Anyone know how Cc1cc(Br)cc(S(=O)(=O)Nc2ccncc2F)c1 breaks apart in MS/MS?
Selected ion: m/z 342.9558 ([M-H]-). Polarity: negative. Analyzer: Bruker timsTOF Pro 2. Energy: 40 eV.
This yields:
S (30-100%): 78.919 [Br-], 110.029, 111.036 [C5H4FN2-], 342.955 [C12H9BrFN2O2S-]. M (5-30%): 258.987, 278.993. W (0-5%): 184.960, 199.066.
CCS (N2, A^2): 164.4
